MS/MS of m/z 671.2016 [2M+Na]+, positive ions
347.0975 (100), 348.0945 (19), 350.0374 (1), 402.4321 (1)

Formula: C14H17FN4O2S
Instrument: Bruker timsTOF Pro 2
Collision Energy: 40 eV
Ccs: 250.2
